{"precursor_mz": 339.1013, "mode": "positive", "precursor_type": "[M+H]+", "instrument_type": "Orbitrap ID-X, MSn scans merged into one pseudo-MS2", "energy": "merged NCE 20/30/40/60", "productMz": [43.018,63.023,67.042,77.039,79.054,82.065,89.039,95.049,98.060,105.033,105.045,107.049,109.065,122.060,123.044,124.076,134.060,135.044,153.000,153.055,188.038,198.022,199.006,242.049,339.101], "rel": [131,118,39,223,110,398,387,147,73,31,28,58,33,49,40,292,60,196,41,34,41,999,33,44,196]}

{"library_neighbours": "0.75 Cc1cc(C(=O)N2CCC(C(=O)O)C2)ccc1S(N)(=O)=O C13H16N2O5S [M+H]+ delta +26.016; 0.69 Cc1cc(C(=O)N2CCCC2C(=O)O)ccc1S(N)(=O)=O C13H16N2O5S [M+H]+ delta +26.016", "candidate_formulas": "C15H18N2O5S (+1.1 ppm), C12H19FN2O6S (-2.3 ppm), C10H18F4N2O4S (+5.0 ppm); 50 CHNOPSFCl formulas within 5 ppm", "formula": "C15H18N2O5S", "smiles": "Cc1cc(C(=O)O)ccc1S(=O)(=O)NC(C)c1c(C)noc1C"}
